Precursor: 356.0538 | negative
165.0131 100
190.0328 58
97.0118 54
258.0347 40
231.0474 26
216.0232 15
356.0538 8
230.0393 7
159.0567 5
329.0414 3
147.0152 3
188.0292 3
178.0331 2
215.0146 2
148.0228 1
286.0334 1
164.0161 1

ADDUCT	[M-H]-
NEUTRAL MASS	357.0606
CANDIDATE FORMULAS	C17H15N3O2S2 (+1.4 ppm), C15H20NO3PS2 (-3.2 ppm), C7H13F5N5O4P (-4.1 ppm), C15H14F3N3S2 (+8.3 ppm); 124 CHNOPSFCl formulas within 10 ppm
FORMULA	C17H15N3O2S2
FRAGMENTS	258.0347 C12H8N3O2S-, 216.0232 C10H6N3OS-, 97.0118 C5H5S-
SMILES	CC(=O)Nc1ccc(-c2csc(NC(=O)c3ccc(C)s3)n2)cc1
NAME	N-[4-(4-acetamidophenyl)-1,3-thiazol-2-yl]-5-methylthiophene-2-carboxamide
INSTRUMENT	Bruker timsTOF Pro 2
COLLISION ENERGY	40 eV
CCS	193.7
